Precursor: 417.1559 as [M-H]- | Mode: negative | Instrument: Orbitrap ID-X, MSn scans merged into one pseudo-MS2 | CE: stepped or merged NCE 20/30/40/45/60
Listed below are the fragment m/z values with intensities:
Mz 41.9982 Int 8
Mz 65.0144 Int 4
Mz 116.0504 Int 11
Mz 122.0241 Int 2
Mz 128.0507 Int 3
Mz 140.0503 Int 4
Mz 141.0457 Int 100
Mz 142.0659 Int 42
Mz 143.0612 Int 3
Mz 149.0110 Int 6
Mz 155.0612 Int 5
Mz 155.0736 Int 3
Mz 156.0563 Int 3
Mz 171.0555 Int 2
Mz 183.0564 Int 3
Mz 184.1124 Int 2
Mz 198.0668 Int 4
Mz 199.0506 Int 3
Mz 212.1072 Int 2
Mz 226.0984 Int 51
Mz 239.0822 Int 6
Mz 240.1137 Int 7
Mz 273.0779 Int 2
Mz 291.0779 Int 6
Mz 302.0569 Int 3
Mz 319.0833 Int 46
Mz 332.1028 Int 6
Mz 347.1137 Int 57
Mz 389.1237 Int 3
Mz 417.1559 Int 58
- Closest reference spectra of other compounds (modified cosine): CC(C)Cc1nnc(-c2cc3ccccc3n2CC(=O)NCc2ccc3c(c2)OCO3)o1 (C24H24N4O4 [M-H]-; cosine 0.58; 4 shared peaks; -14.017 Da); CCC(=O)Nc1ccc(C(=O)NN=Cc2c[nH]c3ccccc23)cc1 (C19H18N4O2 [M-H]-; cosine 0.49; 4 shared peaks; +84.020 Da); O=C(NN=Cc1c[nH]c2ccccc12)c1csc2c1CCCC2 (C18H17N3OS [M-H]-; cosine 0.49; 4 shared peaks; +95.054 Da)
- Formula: C23H22N4O4
- Identify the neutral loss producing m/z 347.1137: C4H6O
- Which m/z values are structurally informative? 41.9982 = cyanate
- Detected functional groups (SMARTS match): amide, benzene ring, indole
- Predicted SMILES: CCCc1nnc(-c2cc3ccccc3n2CC(=O)Nc2ccc3c(c2)OCCO3)o1
